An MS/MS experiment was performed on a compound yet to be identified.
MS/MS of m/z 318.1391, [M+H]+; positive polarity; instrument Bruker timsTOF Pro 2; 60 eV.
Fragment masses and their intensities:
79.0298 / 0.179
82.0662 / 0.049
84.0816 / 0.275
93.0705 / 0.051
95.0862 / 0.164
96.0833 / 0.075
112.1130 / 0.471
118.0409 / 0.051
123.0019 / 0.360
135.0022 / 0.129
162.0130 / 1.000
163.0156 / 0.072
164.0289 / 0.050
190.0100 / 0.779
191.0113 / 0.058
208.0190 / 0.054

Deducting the [M+H]+ adduct from the precursor gives 318.1391 - 1.0073 = 317.1318 Da.
Formula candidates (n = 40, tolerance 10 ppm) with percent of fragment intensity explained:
C12H20FN5O2S -1.1 ppm, 67%
C15H19N5OS +2.5 ppm, 73%
C13H24N3O2PS -2.7 ppm, 67%
C14H21ClFN3O2 +3.8 ppm, 73%
C13H21FN3O3P +4.3 ppm, 73%
Fragment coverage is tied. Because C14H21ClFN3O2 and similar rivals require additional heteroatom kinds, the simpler C15H19N5OS is chosen (+2.5 ppm; RDBE 9).
Key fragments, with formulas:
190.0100 C8H4N3OS+, loss of C7H16N2
162.0130 C7H4N3S+, loss of C8H16N2O
135.0022 C6H3N2S+, loss of C9H17N3O
123.0019 C5H3N2S+, loss of C10H17N3O
112.1130 C7H14N+, loss of C8H6N4OS
96.0833 C6H10N+, loss of C9H10N4OS
95.0862 C7H11+, loss of C8H9N5OS
84.0816 C5H10N+, loss of C10H10N4OS; tetrahydropyridinium (piperidine type)
79.0298 C4H3N2+, loss of C11H17N3OS
Bond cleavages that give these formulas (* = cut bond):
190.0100 *C(=O)c1csc(-c2ncccn2)n1
162.0130 *c1csc(-c2ncccn2)n1
96.0833 *CCCC(*)C(C)N
79.0298 *c1ncccn1
Thus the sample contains 1-{1-[2-(pyrimidin-2-yl)-1,3-thiazole-4-carbonyl]piperidin-2-yl}ethan-1-amine (C15H19N5OS), drawn as CC(N)C1CCCCN1C(=O)c1csc(-c2ncccn2)n1.
